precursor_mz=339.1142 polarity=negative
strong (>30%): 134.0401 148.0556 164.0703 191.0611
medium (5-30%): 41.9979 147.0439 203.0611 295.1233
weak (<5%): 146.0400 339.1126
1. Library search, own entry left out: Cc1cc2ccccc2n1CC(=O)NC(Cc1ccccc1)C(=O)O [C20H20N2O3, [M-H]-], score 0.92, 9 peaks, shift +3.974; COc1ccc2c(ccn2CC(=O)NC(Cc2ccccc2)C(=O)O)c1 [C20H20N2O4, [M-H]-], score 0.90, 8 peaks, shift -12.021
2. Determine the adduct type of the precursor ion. [M-H]-
3. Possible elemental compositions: C13H18FN6O2P (+0.6 ppm), C15H16N8S (-1.1 ppm), C11H18F6N2O3 (-2.0 ppm), C19H17FN2O3 (-2.5 ppm), C13H25ClN2O4S (-2.6 ppm); 38 CHNOPSFCl formulas within 5 ppm
4. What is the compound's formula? C19H17FN2O3
5. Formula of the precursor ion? C19H16FN2O3-
6. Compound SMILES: O=C(Cn1ccc2ccc(F)cc21)NC(Cc1ccccc1)C(=O)O
7. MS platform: Orbitrap ID-X
8. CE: 30% (normalized)
